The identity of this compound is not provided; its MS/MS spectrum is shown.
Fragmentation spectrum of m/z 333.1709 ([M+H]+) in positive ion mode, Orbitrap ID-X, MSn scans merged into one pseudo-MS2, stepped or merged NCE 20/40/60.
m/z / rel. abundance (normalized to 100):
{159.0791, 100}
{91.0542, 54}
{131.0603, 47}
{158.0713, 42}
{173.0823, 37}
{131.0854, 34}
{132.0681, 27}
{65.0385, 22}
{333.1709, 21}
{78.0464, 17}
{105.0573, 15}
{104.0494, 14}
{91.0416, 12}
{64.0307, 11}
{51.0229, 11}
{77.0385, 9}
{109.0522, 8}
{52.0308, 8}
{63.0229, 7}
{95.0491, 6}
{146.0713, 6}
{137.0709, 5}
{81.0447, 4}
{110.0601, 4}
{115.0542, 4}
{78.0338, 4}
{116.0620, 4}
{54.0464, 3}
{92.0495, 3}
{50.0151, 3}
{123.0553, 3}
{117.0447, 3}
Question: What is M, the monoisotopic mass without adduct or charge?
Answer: 332.1637
Question: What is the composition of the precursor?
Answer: C20H21N4O+
Question: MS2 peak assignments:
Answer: 173.0823 C9H9N4+, 159.0791 C9H9N3+, 158.0713 C9H8N3+, 131.0854 C10H11+, 91.0542 C7H7+
Question: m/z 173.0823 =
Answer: C9H9N4+
Question: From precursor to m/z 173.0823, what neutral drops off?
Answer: C11H12O
Question: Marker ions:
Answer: 77.0385 = phenyl
Question: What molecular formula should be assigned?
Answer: C20H20N4O
Question: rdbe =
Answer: 13
Question: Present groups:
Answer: amide; benzene ring; pyridine; imidazole
Question: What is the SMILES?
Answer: Cc1ccccc1C1(C(=O)NCc2ccc(-n3ccnc3)nc2)CC1
